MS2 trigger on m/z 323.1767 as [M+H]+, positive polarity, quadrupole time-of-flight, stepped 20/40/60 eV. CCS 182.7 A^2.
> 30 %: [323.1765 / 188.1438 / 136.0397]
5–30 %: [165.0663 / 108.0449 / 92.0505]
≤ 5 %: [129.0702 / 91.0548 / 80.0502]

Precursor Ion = C20H23N2O2+
Formula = C20H22N2O2
Rdbe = 11
Smiles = Cc1cncc(C(=O)N2CC(c3ccccc3)C3(CCC3)C2)c1O
